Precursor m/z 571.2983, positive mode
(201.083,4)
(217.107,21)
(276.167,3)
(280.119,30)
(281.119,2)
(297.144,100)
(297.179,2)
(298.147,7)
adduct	[2M+Na]+
formula	C13H18N6O
precursor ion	C26H36N12NaO2+
smiles	C1C(c2cc(C(N)=O)[nH]n2)CCCN1Cc1ncc[nH]1
instrument	Bruker timsTOF Pro 2
collision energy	20/40/60 eV combined
ccs	228.0
